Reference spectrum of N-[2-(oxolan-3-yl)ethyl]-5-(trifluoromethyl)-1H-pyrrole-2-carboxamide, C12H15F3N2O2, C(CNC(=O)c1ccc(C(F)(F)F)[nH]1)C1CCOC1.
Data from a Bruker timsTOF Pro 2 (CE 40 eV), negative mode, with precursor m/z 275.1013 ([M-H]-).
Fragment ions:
productMz = { 134.023, 275.100, 94.009, 255.095, 114.016, 133.014, 235.090, 177.028, 161.008 };
relInt = { 1000, 322, 292, 82, 68, 40, 38, 31, 22 };
CCS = 161.8
